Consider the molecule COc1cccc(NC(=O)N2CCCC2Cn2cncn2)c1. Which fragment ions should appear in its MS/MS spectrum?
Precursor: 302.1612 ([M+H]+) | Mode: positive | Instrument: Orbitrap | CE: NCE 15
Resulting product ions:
strong (> 30 %) | 153.1133 [C7H13N4+],233.1285 [C13H17N2O2+]
medium (5–30 %) | 84.0806 [C5H10N+],179.0927 [C8H11N4O+],302.1608 [C15H20N5O2+]
